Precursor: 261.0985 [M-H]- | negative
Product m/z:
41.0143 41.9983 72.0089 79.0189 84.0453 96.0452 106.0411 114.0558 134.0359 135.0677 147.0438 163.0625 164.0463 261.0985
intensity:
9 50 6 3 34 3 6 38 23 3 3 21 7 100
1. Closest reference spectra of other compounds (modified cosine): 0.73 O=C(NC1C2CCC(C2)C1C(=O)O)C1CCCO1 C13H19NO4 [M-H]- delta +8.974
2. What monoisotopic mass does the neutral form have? 262.1066
3. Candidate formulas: C7H15ClN8O (+0.2 ppm), C9H18ClF3N2O (-0.8 ppm), C12H22O2S2 (-1.3 ppm), C7H14F4N4O2 (+1.9 ppm), C12H14N4O3 (-3.1 ppm); 9 CHNOPSFCl formulas within 5 ppm
4. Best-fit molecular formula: C12H14N4O3
5. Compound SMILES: O=C(NCc1nc(-c2ccco2)n[nH]1)C1CCCO1
6. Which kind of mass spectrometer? Orbitrap ID-X, MSn scans merged into one pseudo-MS2
7. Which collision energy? merged NCE 20/40/45/60
